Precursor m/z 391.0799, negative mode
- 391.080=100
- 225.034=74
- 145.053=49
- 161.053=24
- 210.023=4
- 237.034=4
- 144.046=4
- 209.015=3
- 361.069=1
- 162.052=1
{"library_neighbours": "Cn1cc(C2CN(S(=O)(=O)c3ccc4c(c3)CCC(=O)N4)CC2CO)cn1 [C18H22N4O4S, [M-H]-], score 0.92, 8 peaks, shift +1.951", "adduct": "[M-H]-", "neutral_mass": "392.0864", "formula": "C18H20N2O4S2", "groups": "lactam; alcohol; sulfonamide; benzene ring; pyrrolidine; thiophene", "name": "6-{[3-(hydroxymethyl)-4-(thiophen-3-yl)pyrrolidin-1-yl]sulfonyl}-1,2,3,4-tetrahydroquinolin-2-one", "smiles": "C1C(CO)C(c2ccsc2)CN1S(=O)(=O)c1ccc2c(c1)CCC(=O)N2", "instrument": "Bruker timsTOF Pro 2", "collision_energy": "stepped 20/40/60 eV", "ccs": "190.0"}
